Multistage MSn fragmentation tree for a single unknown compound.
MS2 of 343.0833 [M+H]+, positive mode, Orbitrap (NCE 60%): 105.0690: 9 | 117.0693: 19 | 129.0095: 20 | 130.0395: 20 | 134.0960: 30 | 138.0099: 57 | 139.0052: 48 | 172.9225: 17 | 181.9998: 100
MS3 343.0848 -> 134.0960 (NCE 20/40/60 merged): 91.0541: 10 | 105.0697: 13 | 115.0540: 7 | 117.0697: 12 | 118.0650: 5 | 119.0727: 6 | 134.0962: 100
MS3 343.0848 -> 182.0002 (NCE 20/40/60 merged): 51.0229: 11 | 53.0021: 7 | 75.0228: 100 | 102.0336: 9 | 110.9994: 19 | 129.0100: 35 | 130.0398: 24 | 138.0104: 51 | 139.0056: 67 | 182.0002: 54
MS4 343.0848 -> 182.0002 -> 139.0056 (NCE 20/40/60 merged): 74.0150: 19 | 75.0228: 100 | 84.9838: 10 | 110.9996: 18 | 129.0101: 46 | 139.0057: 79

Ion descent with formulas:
C18H16ClN2O3+ -(C9H4ClNO3)-> C9H12N+
C18H16ClN2O3+ -(C10H11NO)-> C8H5ClNO2+
Question: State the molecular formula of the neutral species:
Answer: C18H15ClN2O3
Question: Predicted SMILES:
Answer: O=C(Cn1c(=O)oc2ccc(Cl)cc21)N1CCc2ccccc2C1
